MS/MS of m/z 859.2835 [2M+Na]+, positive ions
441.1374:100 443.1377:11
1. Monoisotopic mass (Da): 418.1463
2. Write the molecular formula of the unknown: C23H22N4O2S
3. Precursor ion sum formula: C46H44N8NaO4S2+
4. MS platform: Bruker timsTOF Pro 2
5. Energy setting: 40 eV
6. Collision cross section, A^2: 286.1
